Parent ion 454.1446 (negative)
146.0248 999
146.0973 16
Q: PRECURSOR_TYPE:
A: [M-H]-
Q: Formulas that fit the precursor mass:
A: C23H25N3O5S (+0.8 ppm), C20H32ClF2NO2S2 (-2.7 ppm), C21H24F3N3O3S (+6.2 ppm), C12H31ClN5O9P (-6.4 ppm), C16H31Cl2F3N3O2P (+7.8 ppm); 247 CHNOPSFCl formulas within 10 ppm
Q: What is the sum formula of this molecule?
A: C23H25N3O5S
Q: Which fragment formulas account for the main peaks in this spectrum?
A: 146.0248 C8H4NO2-
Q: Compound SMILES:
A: O=C(CCCN1C(=O)c2ccccc2C1=O)Nc1ccc(S(=O)(=O)N2CCCCC2)cc1
Q: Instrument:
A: Bruker timsTOF Pro 2
Q: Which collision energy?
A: 60 eV
Q: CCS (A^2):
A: 202.8
